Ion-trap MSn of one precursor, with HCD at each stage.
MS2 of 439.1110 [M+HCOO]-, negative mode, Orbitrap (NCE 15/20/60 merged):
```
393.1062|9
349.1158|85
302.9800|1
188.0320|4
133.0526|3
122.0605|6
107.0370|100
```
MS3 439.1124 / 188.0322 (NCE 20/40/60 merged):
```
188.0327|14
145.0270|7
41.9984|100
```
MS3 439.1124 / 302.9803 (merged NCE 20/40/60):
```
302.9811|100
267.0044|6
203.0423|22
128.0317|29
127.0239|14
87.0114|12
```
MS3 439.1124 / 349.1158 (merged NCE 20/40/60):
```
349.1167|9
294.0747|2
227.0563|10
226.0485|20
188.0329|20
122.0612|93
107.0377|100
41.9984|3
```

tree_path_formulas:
C20H18F3N2O6-, minus C9H14FNO6 gives C11H4F2N-
C20H18F3N2O6-, minus C2H2O4 gives C18H16F3N2O2-
FORMULA	C19H17F3N2O4
SMILES	COc1ccc(N2CC(CNC(=O)c3cccc(C(F)(F)F)c3)OC2=O)cc1
